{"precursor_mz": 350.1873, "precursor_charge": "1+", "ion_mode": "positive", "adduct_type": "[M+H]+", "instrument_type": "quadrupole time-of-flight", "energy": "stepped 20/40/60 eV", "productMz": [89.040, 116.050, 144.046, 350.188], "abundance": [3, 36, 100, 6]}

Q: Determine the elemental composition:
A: C21H23N3O2
Q: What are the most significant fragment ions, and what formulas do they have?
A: 144.046 C9H6NO+; 116.050 C8H6N+; 89.040 C7H5+
Q: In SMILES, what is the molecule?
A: COc1cccc(NC2CCN(C(=O)c3ccc4cc[nH]c4c3)CC2)c1
